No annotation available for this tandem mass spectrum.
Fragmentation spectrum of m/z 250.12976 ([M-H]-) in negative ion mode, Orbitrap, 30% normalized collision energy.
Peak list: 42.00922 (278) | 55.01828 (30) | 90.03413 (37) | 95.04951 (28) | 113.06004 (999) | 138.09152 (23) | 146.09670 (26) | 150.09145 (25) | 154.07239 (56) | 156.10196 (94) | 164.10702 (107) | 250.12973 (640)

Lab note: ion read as [M-H]-, so M = 250.12976 + 1.0073 = 251.1370 Da.
5 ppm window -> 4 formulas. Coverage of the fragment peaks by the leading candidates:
C10H21NO6 +0.6 ppm, 66%
C6H18ClN9 -1.3 ppm, 21%
C11H25NOS2 -2.9 ppm, 5%
C11H17N5O2 -4.7 ppm, 100%
The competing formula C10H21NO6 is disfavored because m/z 164.10702, explained by C11H17N5O2 as C10H14NO-, is not a subformula ion of it.
Most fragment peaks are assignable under C11H17N5O2, so it is kept (-4.7 ppm, RDBE 6).
Major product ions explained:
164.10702 C10H14NO-, loss of CH2N4O
156.10196 C8H14NO2-, loss of C3H2N4
154.07239 C5H8N5O-, loss of C6H8O
113.06004 C6H9O2-, loss of C5H7N5
90.03413 C6H4N-, loss of C5H12N4O2
55.01828 C3H3O-, loss of C8H13N5O
Each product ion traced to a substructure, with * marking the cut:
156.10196 *OCCN(*)C(=O)C1CC1(C)C
154.07239 *N1CCOC(c2nn[nH]n2)C1
We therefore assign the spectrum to CC1(C)CC1C(=O)N1CCOC(c2nn[nH]n2)C1, a compound of formula C11H17N5O2.
